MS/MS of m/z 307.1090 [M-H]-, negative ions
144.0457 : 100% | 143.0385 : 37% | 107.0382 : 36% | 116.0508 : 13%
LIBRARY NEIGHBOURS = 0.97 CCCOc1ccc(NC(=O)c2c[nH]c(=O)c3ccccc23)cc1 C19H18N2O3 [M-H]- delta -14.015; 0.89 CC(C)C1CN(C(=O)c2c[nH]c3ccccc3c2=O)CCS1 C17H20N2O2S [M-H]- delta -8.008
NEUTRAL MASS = 308.1161
FORMULA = C18H16N2O3
PRECURSOR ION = C18H15N2O3-
SMILES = CCOc1ccc(NC(=O)c2c[nH]c(=O)c3ccccc23)cc1
INSTRUMENT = Bruker timsTOF Pro 2
COLLISION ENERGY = 60 eV
CCS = 181.0
